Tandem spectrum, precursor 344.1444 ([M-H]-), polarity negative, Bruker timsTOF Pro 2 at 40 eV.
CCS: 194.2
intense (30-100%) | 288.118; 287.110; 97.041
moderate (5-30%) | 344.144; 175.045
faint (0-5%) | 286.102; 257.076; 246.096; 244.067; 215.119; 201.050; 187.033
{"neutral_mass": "345.1511", "precursor_ion": "C18H22N3O2S-", "fragments": "288.118 C15H18N3OS-; 286.102 C15H16N3OS-; 175.045 C10H9NS-", "formula": "C18H23N3O2S", "rdbe": "9", "groups": "amide, benzene ring, thiazole", "smiles": "CCC(=O)Nc1nc(-c2ccc(CCC(C)NC(C)=O)cc2)cs1"}
